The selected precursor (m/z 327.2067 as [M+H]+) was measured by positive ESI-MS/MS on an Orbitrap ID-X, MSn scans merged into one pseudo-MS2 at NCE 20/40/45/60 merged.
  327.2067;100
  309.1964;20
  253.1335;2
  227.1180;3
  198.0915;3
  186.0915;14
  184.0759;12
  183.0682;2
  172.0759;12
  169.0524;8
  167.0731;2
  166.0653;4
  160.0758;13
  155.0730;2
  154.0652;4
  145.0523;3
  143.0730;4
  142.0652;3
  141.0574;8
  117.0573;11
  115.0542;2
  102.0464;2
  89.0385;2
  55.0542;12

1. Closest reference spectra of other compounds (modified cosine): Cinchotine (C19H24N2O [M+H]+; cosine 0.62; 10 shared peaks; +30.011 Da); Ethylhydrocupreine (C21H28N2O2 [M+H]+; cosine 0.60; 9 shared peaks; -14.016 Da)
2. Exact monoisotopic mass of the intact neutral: 326.1994
3. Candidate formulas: C20H26N2O2 (0.0 ppm), C12H28ClFN6O (-0.9 ppm), C15H29F3N2S (-2.9 ppm); 13 CHNOPSFCl formulas within 5 ppm
4. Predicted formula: C20H26N2O2
5. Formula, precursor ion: C20H27N2O2+
6. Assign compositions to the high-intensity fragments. 309.1964 C20H25N2O+, 186.0915 C12H12NO+, 184.0759 C12H10NO+, 172.0759 C11H10NO+, 169.0524 C11H7NO+, 160.0758 C10H10NO+, 117.0573 C8H7N+, 55.0542 C4H7+
7. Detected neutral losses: H2O (water) to 309.1964
8. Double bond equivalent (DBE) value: 9
9. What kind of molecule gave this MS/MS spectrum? Alkaloids and derivatives > Cinchona alkaloids
10. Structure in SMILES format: CCC1CN2CCC1CC2C(O)c1ccnc2ccc(OC)cc12
11. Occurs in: Cinchona calisaya, Cinchona pubescens
